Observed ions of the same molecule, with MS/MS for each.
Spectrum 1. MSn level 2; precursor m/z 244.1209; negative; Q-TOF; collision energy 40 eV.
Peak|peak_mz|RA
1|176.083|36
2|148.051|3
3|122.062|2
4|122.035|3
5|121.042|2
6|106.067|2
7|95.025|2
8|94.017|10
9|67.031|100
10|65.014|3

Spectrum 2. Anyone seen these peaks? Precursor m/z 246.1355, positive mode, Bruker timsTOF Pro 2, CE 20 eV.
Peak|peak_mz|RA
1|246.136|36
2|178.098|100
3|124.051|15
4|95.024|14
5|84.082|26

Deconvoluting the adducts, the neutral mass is 245.1282 from 244.1209 as [M-H]-; 245.1282 from 246.1355 as [M+H]+.
{"formula": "C12H15N5O", "fragments": "from the [M-H]- precursor, 176.083 C9H10N3O-; 67.031 C3H3N2-; 65.014 C3HN2-", "smiles": "O=C(c1ccn[nH]1)N1CCCC(n2cccn2)C1"}
